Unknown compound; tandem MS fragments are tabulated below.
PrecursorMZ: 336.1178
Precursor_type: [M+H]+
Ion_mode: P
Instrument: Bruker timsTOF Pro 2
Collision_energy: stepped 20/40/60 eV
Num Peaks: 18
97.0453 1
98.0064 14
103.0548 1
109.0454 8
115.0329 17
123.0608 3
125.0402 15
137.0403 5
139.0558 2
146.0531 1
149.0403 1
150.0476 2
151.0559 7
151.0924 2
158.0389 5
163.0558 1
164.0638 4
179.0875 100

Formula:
C16H18FN3O2S
Which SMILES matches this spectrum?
c1cc(F)cc2c1C(NC(=O)NCc1cscn1)CC(C)(C)O2
